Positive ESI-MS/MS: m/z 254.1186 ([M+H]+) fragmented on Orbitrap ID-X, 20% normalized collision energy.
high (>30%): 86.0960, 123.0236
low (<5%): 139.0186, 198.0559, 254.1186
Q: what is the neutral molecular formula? C13H16FNO3
Putative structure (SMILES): CCC(C)N(CC(=O)O)C(=O)c1ccc(F)cc1
